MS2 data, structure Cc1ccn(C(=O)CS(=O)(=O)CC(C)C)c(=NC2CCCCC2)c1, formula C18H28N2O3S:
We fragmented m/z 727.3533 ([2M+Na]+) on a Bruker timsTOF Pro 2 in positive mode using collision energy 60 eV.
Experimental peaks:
BEGIN PEAKS
  Peak: 120.0791, Intensity: 0.11
  Peak: 129.0562, Intensity: 0.05
  Peak: 149.0716, Intensity: 0.38 (C8H9N2O+)
  Peak: 185.0249, Intensity: 0.46 (C6H10NaO3S+)
  Peak: 191.1567, Intensity: 0.03
  Peak: 213.1369, Intensity: 1.00 (C12H18N2Na+)
  Peak: 231.1497, Intensity: 0.23
  Peak: 250.0870, Intensity: 0.21
END PEAKS
CCS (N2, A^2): 277.6
